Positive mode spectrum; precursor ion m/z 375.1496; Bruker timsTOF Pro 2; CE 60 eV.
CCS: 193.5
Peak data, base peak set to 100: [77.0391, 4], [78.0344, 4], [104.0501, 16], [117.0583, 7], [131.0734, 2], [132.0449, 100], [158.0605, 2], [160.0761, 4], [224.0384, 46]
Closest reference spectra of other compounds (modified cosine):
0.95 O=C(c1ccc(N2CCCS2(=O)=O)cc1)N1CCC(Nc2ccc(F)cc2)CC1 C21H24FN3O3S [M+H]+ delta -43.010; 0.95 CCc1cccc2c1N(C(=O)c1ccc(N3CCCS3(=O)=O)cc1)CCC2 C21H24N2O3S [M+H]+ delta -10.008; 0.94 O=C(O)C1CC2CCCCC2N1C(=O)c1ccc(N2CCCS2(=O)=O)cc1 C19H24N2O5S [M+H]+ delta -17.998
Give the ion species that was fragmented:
[M+H]+
Formula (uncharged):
C18H22N4O3S
Major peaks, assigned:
224.0384 C10H10NO3S+, 160.0761 C10H10NO+, 132.0449 C8H6NO+, 117.0583 C8H7N+, 104.0501 C7H6N+, 78.0344 C5H4N+, 77.0391 C6H5+
RDB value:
10
List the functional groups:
amide, aniline nitrogen, sulfonamide, benzene ring, piperidine, imidazole
Which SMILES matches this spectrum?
O=C(c1ccc(N2CCCS2(=O)=O)cc1)N1CCC(c2ncc[nH]2)CC1
Compound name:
2-{4-[4-(1H-imidazol-2-yl)piperidine-1-carbonyl]phenyl}-1lambda6,2-thiazolidine-1,1-dione
